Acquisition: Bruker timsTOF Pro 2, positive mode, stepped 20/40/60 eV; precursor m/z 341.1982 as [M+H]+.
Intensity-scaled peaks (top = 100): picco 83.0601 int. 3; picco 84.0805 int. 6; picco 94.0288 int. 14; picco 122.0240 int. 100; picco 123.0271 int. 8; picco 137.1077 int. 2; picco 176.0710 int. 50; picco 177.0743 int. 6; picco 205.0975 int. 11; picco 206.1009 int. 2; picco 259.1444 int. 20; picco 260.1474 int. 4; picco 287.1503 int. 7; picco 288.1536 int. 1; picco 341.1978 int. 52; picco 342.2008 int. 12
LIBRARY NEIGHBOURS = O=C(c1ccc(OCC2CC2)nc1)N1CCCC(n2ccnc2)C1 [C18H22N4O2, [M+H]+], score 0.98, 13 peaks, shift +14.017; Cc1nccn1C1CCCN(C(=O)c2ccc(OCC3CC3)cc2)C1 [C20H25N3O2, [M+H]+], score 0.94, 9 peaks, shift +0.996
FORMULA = C19H24N4O2
GROUPS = amide, pyridine, piperidine, imidazole
SMILES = Cc1nccn1C1CCCN(C(=O)c2ccc(OCC3CC3)nc2)C1
